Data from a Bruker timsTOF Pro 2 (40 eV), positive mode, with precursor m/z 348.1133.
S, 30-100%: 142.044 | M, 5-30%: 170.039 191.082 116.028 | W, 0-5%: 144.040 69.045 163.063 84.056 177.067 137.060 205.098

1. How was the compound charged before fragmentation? [M+H]+
2. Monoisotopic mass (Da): 347.1052
3. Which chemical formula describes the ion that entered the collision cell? C15H18N5O3S+
4. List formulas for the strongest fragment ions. 191.082 C10H11N2O2+, 142.044 C5H8N3S+, 116.028 C3H6N3S+
5. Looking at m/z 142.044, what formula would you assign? C5H8N3S+
6. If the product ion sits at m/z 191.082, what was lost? C5H7N3OS
7. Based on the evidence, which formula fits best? C15H17N5O3S
8. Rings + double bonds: 10
9. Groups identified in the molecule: methoxy; thioether; benzene ring
10. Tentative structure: COc1ccc(-c2noc(C(C)Sc3nncn3C)n2)cc1OC
